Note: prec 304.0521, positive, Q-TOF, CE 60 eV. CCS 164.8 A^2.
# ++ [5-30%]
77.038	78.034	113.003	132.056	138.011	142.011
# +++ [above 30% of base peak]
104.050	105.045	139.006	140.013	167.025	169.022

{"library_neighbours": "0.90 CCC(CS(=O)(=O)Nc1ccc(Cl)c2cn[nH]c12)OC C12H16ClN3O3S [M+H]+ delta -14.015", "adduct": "[M+H]+", "formula": "C11H14ClN3O3S", "fragments": "132.056 C7H6N3+, 77.038 C6H5+", "diagnostic_ions": "77.038 = phenyl", "smiles": "c1c(Cl)cc(NS(=O)(=O)CC(C)OC)c2[nH]ncc12"}
